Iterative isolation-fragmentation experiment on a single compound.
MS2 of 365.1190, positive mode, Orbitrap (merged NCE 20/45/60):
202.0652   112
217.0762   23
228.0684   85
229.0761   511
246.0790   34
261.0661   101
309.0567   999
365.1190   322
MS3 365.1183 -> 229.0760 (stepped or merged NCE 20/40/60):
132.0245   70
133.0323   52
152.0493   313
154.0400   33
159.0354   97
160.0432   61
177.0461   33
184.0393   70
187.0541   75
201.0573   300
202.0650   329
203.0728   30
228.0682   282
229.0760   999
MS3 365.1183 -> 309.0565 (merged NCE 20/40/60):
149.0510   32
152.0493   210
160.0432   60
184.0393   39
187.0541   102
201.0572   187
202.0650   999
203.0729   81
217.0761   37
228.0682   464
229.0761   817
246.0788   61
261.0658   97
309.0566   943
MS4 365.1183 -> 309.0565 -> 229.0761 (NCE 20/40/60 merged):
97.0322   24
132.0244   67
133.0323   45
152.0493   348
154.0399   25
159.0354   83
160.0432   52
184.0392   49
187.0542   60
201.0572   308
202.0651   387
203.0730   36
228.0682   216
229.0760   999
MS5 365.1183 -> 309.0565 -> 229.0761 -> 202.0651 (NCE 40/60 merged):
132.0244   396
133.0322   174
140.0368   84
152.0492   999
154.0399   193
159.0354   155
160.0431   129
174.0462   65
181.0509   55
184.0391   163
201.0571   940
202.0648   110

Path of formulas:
C15H18FN6O2S+ -(C4H8)-> C11H10FN6O2S+ -(H2NO2S)-> C11H8FN5+ -(CHN)-> C10H7FN4+
Adduct	[M+H]+
Formula	C15H17FN6O2S
Smiles	CC(C)(C)NS(=O)(=O)c1cncc(-c2cc(F)c3nc(N)nn3c2)c1
